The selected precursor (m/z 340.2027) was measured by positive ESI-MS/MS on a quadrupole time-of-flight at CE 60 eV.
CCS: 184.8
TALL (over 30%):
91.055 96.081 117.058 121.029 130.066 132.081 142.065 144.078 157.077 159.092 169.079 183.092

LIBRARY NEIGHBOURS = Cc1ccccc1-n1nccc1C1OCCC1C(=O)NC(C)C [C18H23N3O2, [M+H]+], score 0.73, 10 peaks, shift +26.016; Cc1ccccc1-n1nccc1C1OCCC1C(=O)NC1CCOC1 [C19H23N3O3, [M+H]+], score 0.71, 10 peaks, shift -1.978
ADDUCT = [M+H]+
FORMULA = C20H25N3O2
FRAGMENTS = 183.092 C12H11N2+, 159.092 C10H11N2+, 157.077 C10H9N2+, 132.081 C9H10N+, 121.029 C7H5O2+, 117.058 C8H7N+, 96.081 C6H10N+, 91.055 C7H7+
GROUPS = amide; benzene ring; pyrazole
SMILES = Cc1ccccc1-n1nccc1C1OCCC1C(=O)NC(C)C1CC1
